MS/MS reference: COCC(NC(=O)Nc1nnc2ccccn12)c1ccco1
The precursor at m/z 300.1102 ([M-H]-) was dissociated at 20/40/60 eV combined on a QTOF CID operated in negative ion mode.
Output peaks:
108.044 2% = C6H6NO-
133.052 100% = C6H5N4-
159.033 10% = C7H3N4O-
268.083 14% = C13H10N5O2-
Ion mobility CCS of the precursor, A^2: 183.7
